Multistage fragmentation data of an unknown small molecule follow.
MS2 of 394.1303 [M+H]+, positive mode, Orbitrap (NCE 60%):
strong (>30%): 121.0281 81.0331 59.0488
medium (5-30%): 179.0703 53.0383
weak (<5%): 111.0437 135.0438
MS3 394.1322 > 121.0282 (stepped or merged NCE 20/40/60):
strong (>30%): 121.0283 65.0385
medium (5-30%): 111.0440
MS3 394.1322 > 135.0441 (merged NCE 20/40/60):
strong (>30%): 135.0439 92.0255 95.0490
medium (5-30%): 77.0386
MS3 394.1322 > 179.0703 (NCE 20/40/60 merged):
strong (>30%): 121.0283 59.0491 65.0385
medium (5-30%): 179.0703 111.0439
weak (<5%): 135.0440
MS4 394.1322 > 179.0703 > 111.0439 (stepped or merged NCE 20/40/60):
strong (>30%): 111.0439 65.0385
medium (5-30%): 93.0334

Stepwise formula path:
C19H24NO6S+ -(C12H19NO4S)-> C7H5O2+
C19H24NO6S+ -(C11H17NO4S)-> C8H7O2+
C19H24NO6S+ -(C9H13NO3S)-> C10H11O3+
Formula	C19H23NO6S
Smiles	COCCOc1ccc(C(=O)N2CCC(S(=O)(=O)Cc3ccco3)C2)cc1
